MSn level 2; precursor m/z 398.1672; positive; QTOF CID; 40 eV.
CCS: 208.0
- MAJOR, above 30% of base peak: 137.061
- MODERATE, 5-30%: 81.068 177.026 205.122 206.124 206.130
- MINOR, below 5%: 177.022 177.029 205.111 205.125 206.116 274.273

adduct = [M+H]+
formula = C19H22F3N3O3
groups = amide; methoxy; benzene ring; pyrazole; trifluoromethyl
smiles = c1(CNC(=O)c2cnn(CC(F)(F)F)c2)ccc(OC)c(OC2CCCC2)c1
